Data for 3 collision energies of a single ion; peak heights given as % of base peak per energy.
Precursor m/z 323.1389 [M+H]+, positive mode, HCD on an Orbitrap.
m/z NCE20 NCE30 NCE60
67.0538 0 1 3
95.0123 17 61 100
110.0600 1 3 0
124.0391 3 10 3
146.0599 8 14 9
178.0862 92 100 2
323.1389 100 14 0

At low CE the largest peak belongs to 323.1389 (C19H19N2O3+); by high CE, 95.0123 (C5H3O2+) is largest.
Assign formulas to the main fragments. 178.0862 C10H12NO2+; 146.0599 C9H8NO+; 95.0123 C5H3O2+. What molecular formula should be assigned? C19H18N2O3. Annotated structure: O=C(c1ccoc1)N1CCC(Oc2cccc3cccnc23)CC1.
